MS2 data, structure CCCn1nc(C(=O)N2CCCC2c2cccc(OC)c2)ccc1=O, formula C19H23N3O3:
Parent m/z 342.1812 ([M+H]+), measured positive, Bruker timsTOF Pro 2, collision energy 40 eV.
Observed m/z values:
short, up to 5%: 140.0457
medium, 5 to 30%: 123.0196 [C5H3N2O2+]; 91.0551 [C7H7+]; 121.0658 [C8H9O+]; 95.0138; 107.0500 [C7H7O+]; 129.0713 [C10H9+]; 152.0456 [C6H6N3O2+]; 119.0501 [C8H7O+]; 131.0863 [C10H11+]; 105.0698 [C8H9+]; 128.0628 [C10H8+]; 130.0780 [C10H10+]; 133.0659 [C9H9O+]; 131.0502 [C9H7O+]; 176.1081 [C11H14NO+]
tall, over 30%: 161.0971 [C11H13O+]; 165.0670 [C8H9N2O2+]; 146.0732 [C8H8N3+]
CCS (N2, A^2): 180.1
